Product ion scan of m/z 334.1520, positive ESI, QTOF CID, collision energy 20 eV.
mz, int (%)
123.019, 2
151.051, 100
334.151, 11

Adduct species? [M+H]+
Give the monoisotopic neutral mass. 333.1437
Elemental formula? C15H19N5O4
How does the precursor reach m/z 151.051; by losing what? C8H13N3O2
Putative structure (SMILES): Cn1cc(OC2COCC2NC(=O)c2cnn3c2OCCC3)cn1
Name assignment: N-[(3S,4S)-4-[(1-methyl-1H-pyrazol-4-yl)oxy]oxolan-3-yl]-5H,6H,7H-pyrazolo[3,2-b][1,3]oxazine-3-carboxamide
